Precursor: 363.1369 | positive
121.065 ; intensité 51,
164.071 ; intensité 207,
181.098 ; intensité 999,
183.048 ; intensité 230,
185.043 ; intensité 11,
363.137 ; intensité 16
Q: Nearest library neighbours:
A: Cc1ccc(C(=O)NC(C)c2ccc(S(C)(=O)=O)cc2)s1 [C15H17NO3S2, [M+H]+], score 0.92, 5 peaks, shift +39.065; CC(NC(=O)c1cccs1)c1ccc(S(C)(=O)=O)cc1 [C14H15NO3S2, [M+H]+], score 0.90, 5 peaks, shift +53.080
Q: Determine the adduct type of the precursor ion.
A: [M+H]+
Q: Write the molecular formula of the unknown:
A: C18H22N2O4S
Q: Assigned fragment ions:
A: 183.048 C9H11O2S+; 181.098 C9H13N2O2+; 164.071 C9H10NO2+
Q: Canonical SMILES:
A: C1CCC(c2nc(C(=O)NC(C)c3ccc(S(C)(=O)=O)cc3)co2)C1
Q: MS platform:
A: Bruker timsTOF Pro 2
Q: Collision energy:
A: 20 eV
Q: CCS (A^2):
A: 196.0
